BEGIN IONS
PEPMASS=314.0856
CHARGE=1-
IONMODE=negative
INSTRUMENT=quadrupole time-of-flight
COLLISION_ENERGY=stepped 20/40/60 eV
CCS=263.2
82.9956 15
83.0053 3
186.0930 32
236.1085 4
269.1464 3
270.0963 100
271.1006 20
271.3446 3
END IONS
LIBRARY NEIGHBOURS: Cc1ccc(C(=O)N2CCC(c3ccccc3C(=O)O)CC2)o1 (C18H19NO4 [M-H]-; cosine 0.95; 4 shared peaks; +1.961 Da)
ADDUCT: [M-H]-
CANDIDATE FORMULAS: C17H17NO3S (-0.1 ppm), C14H15F2NO5 (+3.3 ppm), C8H22N5O2PS2 (-7.5 ppm); 49 CHNOPSFCl formulas within 10 ppm
FORMULA: C17H17NO3S
PRECURSOR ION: C17H16NO3S-
FRAGMENTS: 270.0963 C16H16NOS-, 186.0930 C12H12NO-, 82.9956 C4H3S-
GROUPS: carboxylic acid, amide, benzene ring, piperidine, thiophene
SMILES: O=C(O)C1(c2ccccc2)CCN(C(=O)c2cccs2)CC1
